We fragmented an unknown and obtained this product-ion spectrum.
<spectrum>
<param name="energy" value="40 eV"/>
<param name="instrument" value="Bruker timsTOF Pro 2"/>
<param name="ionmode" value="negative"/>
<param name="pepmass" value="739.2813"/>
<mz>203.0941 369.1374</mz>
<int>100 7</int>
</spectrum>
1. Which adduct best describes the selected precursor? [2M-H]-
2. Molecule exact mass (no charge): 370.1441
3. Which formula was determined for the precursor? C38H37F2N8O6-
4. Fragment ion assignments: 203.0941 C10H11N4O-
5. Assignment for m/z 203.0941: C10H11N4O-
6. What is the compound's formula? C19H19FN4O3
7. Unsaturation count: 12
8. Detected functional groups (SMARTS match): carboxylic acid, amide, benzene ring, pyrazole, pyrimidine, aryl fluoride
9. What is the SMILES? Cc1cc(C)n2nc(C)c(C(=O)NCC(C(=O)O)c3ccc(F)cc3)c2n1
